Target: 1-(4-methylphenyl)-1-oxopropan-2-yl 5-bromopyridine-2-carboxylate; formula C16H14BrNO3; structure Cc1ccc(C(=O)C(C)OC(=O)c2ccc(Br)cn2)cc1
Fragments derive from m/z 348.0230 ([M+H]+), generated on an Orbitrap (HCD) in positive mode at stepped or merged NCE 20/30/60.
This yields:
201.9499	999	C6H5BrNO2+
348.0228	498	C16H15BrNO3+
157.9599	120	C5H5BrN+
173.9549	68	C5H5BrNO+
79.0415	48	C5H5N+
96.0443	44	C5H6NO+
112.0392	33
119.0855	32	C9H11+
